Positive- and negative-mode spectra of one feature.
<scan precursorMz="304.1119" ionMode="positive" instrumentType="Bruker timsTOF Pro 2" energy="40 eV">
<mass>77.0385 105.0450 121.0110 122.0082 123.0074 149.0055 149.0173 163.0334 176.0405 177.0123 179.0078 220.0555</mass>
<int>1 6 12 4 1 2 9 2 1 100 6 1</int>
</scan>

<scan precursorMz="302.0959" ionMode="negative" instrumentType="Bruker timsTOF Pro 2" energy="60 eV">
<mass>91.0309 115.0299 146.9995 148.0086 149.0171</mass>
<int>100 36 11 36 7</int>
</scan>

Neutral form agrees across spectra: 303.1046 from 304.1119 as [M+H]+, 303.1032 from 302.0959 as [M-H]-.
{"formula": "C15H17N3O2S", "fragments": "from the [M-H]- precursor, 149.0171 C7H5N2S-; 148.0086 C7H4N2S-; 146.9995 C7H3N2S-", "smiles": "O=C(c1ccc(-c2cc[nH]n2)s1)N1CCOCC2(CC2)C1"}
